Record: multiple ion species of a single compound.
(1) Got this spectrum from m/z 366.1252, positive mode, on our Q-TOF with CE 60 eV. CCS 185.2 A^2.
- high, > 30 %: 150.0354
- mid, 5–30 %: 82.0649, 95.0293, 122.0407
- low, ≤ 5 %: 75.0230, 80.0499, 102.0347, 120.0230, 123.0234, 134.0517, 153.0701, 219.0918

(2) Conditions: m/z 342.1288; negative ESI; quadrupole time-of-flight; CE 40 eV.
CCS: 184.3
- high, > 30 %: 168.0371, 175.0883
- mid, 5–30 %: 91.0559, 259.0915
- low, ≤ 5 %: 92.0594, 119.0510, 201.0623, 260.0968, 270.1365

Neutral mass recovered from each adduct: 343.1360 from 366.1252 as [M+Na]+; 343.1361 from 342.1288 as [M-H]-.
formula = C18H21N3O2S
fragments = from the [M-H]- precursor, 259.0915 C14H15N2OS-; 175.0883 C10H11N2O-; 168.0371 C7H8N2OS-; 91.0559 C7H7-
smiles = N(CC(=O)NC(Cc1ccccc1)c1cccs1)C(=O)NC1CC1
name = 2-[(cyclopropylcarbamoyl)amino]-N-[2-phenyl-1-(thiophen-2-yl)ethyl]acetamide
